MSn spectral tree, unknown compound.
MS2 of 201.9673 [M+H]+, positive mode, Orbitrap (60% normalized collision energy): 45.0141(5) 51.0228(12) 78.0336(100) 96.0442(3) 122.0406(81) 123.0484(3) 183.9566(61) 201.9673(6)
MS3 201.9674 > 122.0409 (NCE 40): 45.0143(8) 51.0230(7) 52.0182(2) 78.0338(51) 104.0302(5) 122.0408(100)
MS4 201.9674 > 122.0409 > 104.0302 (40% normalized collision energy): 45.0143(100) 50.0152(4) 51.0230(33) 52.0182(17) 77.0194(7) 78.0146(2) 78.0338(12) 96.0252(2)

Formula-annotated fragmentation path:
C5H6BBrNO2+ -(BrH)-> C5H5BNO2+ -(H2O)-> C5H3BNO+
FORMULA: C5H5BBrNO2
CLASS: Pyridines and derivatives / Halopyridines
SMILES: OB(O)c1ccc(Br)nc1
